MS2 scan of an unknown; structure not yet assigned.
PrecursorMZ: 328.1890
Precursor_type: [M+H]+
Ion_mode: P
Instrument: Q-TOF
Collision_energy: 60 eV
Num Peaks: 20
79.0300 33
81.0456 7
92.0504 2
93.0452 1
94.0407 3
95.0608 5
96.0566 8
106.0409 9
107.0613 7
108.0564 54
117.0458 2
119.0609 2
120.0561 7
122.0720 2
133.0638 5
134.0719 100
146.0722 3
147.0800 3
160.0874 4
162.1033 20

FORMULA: C16H21N7O
RDBE: 10
SMILES: C(=O)(NC1CCCN(c2ncccn2)C1)c1cc(C)nc(NC)n1
NAME: 6-methyl-2-(methylamino)-N-[1-(pyrimidin-2-yl)piperidin-3-yl]pyrimidine-4-carboxamide
